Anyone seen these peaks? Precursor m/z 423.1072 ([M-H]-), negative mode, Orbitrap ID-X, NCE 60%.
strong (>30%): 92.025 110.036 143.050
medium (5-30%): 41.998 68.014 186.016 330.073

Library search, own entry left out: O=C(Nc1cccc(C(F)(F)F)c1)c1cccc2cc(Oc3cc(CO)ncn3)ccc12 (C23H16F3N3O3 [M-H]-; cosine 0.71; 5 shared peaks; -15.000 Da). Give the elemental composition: C22H15F3N4O2. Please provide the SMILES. Nc1nccc(Oc2ccc3c(C(=O)Nc4cccc(C(F)(F)F)c4)cccc3c2)n1.
